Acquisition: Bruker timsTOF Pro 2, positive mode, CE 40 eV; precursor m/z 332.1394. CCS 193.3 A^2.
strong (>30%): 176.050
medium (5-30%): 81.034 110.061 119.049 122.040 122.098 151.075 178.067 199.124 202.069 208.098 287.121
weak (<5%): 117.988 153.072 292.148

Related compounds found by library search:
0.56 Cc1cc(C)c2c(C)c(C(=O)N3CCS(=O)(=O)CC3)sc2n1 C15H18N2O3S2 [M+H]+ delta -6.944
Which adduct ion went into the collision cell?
[M+H]+
Provide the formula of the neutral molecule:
C17H18FN3O3
What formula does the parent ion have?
C17H19FN3O3+
Which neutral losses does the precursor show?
CH3NO (formamide (or NH3 + CO)) to 287.121
Write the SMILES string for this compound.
CN(C(=O)c1ccc(CN)o1)C1CCN(c2ccccc2F)C1=O
